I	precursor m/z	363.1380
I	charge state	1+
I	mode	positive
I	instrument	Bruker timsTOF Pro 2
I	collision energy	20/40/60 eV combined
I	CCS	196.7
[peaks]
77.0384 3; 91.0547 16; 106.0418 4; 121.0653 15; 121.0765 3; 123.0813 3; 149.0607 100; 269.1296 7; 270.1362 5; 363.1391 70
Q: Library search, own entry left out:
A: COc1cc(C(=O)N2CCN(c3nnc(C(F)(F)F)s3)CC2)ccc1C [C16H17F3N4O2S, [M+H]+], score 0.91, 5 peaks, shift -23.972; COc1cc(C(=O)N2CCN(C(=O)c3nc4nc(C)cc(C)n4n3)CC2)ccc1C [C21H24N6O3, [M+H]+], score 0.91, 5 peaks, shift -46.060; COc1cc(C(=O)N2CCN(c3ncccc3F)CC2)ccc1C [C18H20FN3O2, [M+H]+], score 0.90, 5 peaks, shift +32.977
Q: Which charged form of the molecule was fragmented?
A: [M+H]+
Q: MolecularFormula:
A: C18H22N2O4S
Q: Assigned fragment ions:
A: 149.0607 C9H9O2+, 121.0653 C8H9O+, 91.0547 C7H7+
Q: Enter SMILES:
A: CCS(=O)(=O)Nc1ccc(NC(=O)c2ccc(C)c(OC)c2)cc1C
